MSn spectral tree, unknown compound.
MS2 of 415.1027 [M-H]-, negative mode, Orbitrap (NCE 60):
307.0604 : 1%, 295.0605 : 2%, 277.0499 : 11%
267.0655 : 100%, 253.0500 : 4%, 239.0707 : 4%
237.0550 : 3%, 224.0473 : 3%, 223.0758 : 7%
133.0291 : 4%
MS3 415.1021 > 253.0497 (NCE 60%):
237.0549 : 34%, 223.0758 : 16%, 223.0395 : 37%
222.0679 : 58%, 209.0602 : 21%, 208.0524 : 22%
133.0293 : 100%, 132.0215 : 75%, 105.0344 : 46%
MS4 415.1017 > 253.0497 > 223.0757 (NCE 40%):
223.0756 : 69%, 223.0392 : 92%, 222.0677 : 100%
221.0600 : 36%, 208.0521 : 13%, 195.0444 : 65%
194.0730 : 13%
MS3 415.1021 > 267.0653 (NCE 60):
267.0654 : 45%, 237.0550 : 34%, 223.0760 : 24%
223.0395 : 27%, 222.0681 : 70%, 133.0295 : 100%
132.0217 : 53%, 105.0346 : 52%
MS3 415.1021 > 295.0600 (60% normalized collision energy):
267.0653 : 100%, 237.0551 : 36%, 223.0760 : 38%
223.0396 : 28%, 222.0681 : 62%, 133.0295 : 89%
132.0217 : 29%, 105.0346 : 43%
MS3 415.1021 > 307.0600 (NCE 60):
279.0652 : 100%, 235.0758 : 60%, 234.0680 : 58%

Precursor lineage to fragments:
C21H19O9- -(C6H10O5)-> C15H9O4-
C21H19O9- -(C5H8O5)-> C16H11O4-
C21H19O9- -(C4H8O4)-> C17H11O5-
C21H19O9- -(C3H8O4)-> C18H11O5-
- Deduce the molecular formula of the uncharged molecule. C21H20O9
- Chemical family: Isoflavonoids / Isoflavonoid C-glycosides
- Which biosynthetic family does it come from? Shikimates and Phenylpropanoids / Isoflavonoids
- Structure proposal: O=c1c(-c2ccc(O)cc2)coc2c(C3OC(CO)C(O)C(O)C3O)c(O)ccc12
- Which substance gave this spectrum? Puerarin
